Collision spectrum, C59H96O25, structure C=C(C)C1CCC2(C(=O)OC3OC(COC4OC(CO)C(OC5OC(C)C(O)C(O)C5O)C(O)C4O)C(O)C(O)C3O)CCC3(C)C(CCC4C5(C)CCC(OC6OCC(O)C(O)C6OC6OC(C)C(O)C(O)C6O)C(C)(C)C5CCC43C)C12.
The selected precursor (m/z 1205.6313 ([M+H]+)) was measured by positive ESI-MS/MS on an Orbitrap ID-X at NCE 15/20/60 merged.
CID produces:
        mz      Abund
  293.1242        100
  129.0547         79
  309.1188         60
   85.0283         57
  279.1084         56
  147.0653         50
  273.0978         44
  111.0441         38
